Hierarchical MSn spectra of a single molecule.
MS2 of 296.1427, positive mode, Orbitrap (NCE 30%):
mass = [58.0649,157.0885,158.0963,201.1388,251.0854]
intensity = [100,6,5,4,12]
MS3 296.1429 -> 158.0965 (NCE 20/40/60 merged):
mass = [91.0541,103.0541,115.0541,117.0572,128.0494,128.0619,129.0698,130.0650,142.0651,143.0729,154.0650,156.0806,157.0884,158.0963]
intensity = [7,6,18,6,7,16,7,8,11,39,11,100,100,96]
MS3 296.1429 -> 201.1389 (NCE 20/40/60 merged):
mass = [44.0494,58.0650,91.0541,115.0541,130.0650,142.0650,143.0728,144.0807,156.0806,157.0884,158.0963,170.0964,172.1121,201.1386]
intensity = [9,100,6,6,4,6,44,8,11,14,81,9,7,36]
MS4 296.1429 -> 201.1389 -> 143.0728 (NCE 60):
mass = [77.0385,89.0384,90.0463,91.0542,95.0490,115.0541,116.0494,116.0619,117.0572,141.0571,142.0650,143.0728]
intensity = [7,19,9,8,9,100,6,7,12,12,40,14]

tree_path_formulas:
C14H22N3O2S+ -(C3H10N2O2S)-> C11H12N+
C14H22N3O2S+ -(CH5NO2S)-> C13H17N2+ -(C3H8N)-> C10H9N+
{"adduct": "[M+H]+", "formula": "C14H21N3O2S", "smiles": "CNS(=O)(=O)Cc1ccc2[nH]cc(CCN(C)C)c2c1", "name": "sumatriptan"}
